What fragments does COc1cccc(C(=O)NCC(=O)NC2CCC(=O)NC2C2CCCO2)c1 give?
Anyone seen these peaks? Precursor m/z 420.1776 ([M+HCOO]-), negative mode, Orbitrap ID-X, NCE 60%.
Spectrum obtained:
m/z: 41.9981 | I: 1.00 (CNO-); m/z: 190.0504 | I: 0.98 (C10H8NO3-); m/z: 207.0768 | I: 0.95 (C10H11N2O3-); m/z: 146.0605 | I: 0.61 (C9H8NO-); m/z: 164.0710 | I: 0.38 (C9H10NO2-);
m/z: 148.0398 | I: 0.34 (C8H6NO2-); m/z: 99.0195 | I: 0.34 (C3H3N2O2-); m/z: 44.9977 | I: 0.29
